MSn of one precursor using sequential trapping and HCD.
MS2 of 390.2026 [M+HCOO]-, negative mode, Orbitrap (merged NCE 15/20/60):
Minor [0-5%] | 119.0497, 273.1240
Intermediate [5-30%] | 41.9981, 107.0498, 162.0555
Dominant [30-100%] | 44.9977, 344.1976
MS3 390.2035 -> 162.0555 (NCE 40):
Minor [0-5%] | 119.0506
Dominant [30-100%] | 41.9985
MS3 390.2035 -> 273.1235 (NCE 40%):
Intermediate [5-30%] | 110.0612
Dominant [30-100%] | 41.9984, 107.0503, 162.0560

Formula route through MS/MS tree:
C20H28N3O5- -(C11H20N2O3)-> C9H8NO2-
C20H28N3O5- -(C5H11NO2)-> C15H17N2O3-
FORMULA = C19H27N3O3
SMILES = O=C(NCCc1cccc(O)c1)N1CCC(C(=O)N2CCCC2)CC1
